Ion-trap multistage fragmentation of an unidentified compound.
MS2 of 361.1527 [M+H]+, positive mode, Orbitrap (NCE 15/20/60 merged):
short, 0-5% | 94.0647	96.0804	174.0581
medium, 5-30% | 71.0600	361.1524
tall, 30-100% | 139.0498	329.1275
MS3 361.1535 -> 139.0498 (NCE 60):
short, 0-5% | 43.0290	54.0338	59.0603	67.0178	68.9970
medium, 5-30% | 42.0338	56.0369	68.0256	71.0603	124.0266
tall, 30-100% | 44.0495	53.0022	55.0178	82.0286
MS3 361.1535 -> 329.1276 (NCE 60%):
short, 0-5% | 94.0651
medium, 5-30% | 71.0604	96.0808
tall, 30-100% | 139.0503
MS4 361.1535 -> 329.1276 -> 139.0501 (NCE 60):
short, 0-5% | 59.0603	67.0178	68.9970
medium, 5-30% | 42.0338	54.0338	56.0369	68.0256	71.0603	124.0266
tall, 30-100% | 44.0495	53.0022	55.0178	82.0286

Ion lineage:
C14H25N4O5S+ -(C8H18N2O3S)-> C6H7N2O2+
C14H25N4O5S+ -(CH4O)-> C13H21N4O4S+ -(C7H14N2O2S)-> C6H7N2O2+
FORMULA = C14H24N4O5S
SMILES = COc1nn(C)cc1C(=O)NCC1(OC)CCN(S(C)(=O)=O)CC1
